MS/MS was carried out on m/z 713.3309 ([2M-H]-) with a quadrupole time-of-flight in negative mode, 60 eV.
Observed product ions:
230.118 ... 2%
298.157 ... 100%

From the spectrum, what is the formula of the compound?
C19H23N3O4
double_bond_equivalents:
10
Translate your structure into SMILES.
C(=O)(c1cc(C)c(OCC(=O)O)c(C)c1)N1CCCC(n2cccn2)C1
Q: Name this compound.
2-{2,6-dimethyl-4-[3-(1H-pyrazol-1-yl)piperidine-1-carbonyl]phenoxy}acetic acid
